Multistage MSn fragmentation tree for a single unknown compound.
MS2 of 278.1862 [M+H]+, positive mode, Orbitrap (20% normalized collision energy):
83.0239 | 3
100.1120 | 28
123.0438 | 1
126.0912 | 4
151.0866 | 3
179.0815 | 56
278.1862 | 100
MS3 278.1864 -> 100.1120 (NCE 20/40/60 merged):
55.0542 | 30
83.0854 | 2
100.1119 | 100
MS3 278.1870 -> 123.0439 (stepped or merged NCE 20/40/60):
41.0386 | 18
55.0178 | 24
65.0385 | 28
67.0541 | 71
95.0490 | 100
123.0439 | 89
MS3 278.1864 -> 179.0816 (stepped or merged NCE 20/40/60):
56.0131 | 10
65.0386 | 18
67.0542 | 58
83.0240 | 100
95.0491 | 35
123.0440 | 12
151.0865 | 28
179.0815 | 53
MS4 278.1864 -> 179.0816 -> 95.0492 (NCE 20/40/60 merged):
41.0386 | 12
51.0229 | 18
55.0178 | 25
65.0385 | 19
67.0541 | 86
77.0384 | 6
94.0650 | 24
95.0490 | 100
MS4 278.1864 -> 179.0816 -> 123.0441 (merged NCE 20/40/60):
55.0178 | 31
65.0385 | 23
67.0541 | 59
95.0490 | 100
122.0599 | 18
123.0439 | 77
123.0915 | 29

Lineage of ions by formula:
C15H24N3O2+ -(C9H10N2O2)-> C6H14N+
C15H24N3O2+ -(C6H13N)-> C9H11N2O2+ -(C3H4N2O)-> C6H7O+
C15H24N3O2+ -(C6H13N)-> C9H11N2O2+ -(C2H4N2)-> C7H7O2+
Which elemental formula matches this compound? C15H23N3O2. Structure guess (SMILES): Cc1noc(C2C(C(=O)N3CCCCCC3)C2(C)C)n1.
